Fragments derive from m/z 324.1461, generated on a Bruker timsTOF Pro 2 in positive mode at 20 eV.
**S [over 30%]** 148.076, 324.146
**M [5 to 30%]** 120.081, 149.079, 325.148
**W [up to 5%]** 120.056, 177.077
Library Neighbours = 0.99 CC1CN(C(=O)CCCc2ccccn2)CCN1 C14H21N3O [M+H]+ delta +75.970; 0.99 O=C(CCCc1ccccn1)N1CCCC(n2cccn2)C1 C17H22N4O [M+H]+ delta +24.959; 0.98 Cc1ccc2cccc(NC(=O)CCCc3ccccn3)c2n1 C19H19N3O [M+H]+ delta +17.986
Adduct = [M+H]+
Formula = C17H17N5O2
Fragments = 148.076 C9H10NO+; 120.081 C8H10N+
Smiles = O=C(CCCc1ccccn1)NCc1nc(-c2ccccn2)no1
